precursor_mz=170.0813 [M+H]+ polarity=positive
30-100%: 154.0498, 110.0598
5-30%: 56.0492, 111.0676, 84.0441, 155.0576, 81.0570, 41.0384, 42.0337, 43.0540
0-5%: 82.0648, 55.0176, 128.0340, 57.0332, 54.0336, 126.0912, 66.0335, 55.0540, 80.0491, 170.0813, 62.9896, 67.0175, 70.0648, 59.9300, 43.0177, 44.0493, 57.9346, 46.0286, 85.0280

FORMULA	C8H11NO3
FRAGMENTS	155.0576 C7H9NO3+, 154.0498 C7H8NO3+, 111.0676 C6H9NO+, 110.0598 C6H8NO+, 84.0441 C4H6NO+, 81.0570 C5H7N+, 56.0492 C3H6N+, 41.0384 C3H5+
NEUTRAL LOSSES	CH3 (a methyl radical) to 155.0576
SMILES	c1(C(=O)O)oc(C(C)C)nc1C
INSTRUMENT	Orbitrap ID-X
COLLISION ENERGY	60% (normalized)
